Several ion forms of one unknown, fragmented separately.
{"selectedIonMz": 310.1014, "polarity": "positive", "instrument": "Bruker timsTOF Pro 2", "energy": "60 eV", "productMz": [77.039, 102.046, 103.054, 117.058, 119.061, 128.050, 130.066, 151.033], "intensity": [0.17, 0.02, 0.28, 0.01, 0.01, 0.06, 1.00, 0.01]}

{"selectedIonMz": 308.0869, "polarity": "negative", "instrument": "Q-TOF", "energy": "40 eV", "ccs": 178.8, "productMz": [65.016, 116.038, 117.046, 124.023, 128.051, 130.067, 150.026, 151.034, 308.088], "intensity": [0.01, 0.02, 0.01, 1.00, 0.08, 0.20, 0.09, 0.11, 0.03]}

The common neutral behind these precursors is 309.0941 from 310.1014 as [M+H]+; 309.0942 from 308.0869 as [M-H]-.
Formula	C17H15N3OS
Fragments	from the [M-H]- precursor, 151.034 C7H7N2S-, 150.026 C7H6N2S-, 130.067 C9H8N-, 128.051 C9H6N-, 124.023 C6H6NS-
Smiles	Cc1sc(NC(=O)Cc2c[nH]c3ccccc23)c(C#N)c1C
